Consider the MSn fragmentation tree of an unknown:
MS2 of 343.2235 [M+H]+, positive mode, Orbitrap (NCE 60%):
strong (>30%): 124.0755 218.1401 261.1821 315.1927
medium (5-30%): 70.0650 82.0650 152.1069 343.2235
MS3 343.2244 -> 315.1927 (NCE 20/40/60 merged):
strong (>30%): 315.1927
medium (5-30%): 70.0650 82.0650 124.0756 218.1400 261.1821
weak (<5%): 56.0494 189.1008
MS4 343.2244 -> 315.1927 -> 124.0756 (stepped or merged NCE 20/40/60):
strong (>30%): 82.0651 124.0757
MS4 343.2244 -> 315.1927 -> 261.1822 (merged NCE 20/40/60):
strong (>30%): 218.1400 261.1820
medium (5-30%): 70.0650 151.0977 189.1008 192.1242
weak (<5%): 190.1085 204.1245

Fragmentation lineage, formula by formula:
C18H27N6O+ -(C2H4)-> C16H23N6O+ -(C9H13N5)-> C7H10NO+
C18H27N6O+ -(C2H4)-> C16H23N6O+ -(C3H2O)-> C13H21N6+
FORMULA: C18H26N6O
SMILES: CCCc1cc(N2CCN(C(=O)C3CCC3)CC2)nc2nnc(C)n12
NAME: 1-CYCLOBUTANECARBONYL-4-{3-METHYL-5-PROPYL-[1,2,4]TRIAZOLO[4,3-A]PYRIMIDIN-7-YL}PIPERAZINE
